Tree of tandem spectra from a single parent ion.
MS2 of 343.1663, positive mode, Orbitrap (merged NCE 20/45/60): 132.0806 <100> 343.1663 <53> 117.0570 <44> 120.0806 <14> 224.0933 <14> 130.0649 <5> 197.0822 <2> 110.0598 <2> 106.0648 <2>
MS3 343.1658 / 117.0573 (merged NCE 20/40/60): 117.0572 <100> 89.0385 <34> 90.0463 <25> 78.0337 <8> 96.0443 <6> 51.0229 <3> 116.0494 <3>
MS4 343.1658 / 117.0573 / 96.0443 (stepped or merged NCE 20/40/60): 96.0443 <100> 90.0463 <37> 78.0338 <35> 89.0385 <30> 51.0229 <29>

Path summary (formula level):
C20H19N6+, minus C12H12N5 gives C8H7N+
- Ionization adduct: [M+H]+
- Give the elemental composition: C20H18N6
- What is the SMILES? c1ccc(-n2ncc3c(N4CCC(c5ccccn5)C4)ncnc32)cc1
